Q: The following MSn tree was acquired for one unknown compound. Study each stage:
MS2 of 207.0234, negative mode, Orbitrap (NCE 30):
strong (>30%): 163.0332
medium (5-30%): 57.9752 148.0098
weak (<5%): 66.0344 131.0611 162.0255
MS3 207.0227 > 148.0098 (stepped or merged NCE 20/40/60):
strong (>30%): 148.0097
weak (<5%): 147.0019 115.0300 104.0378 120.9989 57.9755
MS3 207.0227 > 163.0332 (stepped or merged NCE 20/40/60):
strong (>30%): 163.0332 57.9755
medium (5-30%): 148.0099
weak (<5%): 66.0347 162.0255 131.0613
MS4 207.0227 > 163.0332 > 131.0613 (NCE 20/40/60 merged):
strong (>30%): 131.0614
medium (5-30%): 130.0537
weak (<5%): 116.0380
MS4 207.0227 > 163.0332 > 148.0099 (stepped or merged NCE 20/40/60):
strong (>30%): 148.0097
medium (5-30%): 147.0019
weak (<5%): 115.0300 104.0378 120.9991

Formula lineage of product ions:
C9H7N2O2S- -(C2H3O2)-> C7H4N2S-
C9H7N2O2S- -(CO2)-> C8H7N2S- -(S)-> C8H7N2-
C9H7N2O2S- -(CO2)-> C8H7N2S- -(CH3)-> C7H4N2S-
- Selected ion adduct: [M-H]-
- Composition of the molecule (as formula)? C9H8N2O2S
- Connectivity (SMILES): Cc1ncsc1-c1c[nH]cc1C(=O)O
